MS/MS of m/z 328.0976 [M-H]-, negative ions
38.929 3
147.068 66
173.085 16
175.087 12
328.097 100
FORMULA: C16H16ClN5O
SMILES: C(CNc1nnc(C)c(C)c1C#N)NC(=O)c1ccccc1Cl
INSTRUMENT: Bruker timsTOF Pro 2
COLLISION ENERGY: stepped 20/40/60 eV
CCS: 189.2
